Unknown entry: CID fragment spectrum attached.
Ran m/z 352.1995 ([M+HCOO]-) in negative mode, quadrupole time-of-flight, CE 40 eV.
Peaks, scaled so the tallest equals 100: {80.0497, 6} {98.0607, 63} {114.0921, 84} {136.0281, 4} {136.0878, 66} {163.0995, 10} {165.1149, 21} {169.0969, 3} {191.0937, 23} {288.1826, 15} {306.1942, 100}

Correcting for [M+HCOO]-, the parent compound comes out at 352.1995 - 44.9982 = 307.2013 Da.
Exam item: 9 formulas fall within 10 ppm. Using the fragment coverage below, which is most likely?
C15H25N5O2 +1.5 ppm, 100%
C13H30N3O3P -3.8 ppm, 83%
C14H30ClN3O2 -4.4 ppm, 81%
C13H24F3N5 +9.5 ppm, 94%
In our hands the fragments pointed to C15H25N5O2: +1.5 ppm, RDBE 6.
Major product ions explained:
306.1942 C15H24N5O2-, loss of formic acid from the adduct (CH2O2)
191.0937 C9H11N4O-, loss of C7H15NO3
136.0878 C7H10N3-, loss of C9H16N2O4
114.0921 C6H12NO-, loss of C10H14N4O3
98.0607 C5H8NO-, loss of C11H18N4O3
Annotation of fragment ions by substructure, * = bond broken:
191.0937 *C(=O)NCc1nnc2n1CCCCC2
136.0878 *c1nnc2n1CCCCC2
114.0921 *N1CCCC(C)(O)C1
98.0607 *N1CCCC(*)(O)C1
The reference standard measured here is 3-hydroxy-3-methyl-N-({5H,6H,7H,8H,9H-[1,2,4]triazolo[4,3-a]azepin-3-yl}methyl)piperidine-1-carboxamide, C15H25N5O2, CC1(O)CCCN(C(=O)NCc2nnc3n2CCCCC3)C1.
